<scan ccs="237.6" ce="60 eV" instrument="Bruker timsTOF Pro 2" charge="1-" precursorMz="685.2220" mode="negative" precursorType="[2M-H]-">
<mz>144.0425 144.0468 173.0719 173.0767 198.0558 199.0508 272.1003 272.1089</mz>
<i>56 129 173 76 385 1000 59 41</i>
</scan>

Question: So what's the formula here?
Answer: C15H16F3N3O3
Question: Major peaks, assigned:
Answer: 199.0508 C11H7N2O2-, 173.0719 C10H9N2O-
Question: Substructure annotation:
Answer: alcohol, urea, benzene ring, pyridine, trifluoromethyl
Question: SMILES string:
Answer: CN(CC(O)C(F)(F)F)C(=O)NCc1cc(=O)[nH]c2ccccc12
